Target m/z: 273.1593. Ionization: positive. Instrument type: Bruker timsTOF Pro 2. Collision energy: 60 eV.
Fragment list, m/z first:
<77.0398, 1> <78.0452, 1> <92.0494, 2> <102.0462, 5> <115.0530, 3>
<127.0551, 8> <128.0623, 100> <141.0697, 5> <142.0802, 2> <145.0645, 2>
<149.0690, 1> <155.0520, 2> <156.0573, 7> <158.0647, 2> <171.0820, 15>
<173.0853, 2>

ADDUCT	[M+H]+
FORMULA	C16H20N2O2
SMILES	COc1ccc2cc(CN(C)CCC(N)=O)ccc2c1
NAME	3-{[(6-methoxynaphthalen-2-yl)methyl](methyl)amino}propanamide
